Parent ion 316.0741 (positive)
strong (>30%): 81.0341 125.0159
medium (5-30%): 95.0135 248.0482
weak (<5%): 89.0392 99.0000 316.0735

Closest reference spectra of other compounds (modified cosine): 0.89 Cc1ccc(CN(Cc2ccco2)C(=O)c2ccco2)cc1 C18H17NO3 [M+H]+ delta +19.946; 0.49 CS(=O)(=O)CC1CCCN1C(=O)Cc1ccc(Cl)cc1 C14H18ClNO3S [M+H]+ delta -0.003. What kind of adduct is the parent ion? [M+H]+. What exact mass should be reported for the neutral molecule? 315.0662. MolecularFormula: C17H14ClNO3. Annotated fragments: 248.0482 C13H11ClNO2+; 125.0159 C7H6Cl+; 95.0135 C5H3O2+; 89.0392 C7H5+; 81.0341 C5H5O+. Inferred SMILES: O=C(c1ccco1)N(Cc1ccc(Cl)cc1)Cc1ccco1. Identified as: N-[(4-chlorophenyl)methyl]-N-[(furan-2-yl)methyl]furan-2-carboxamide. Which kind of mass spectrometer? Bruker timsTOF Pro 2. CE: stepped 20/40/60 eV. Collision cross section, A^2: 169.7.
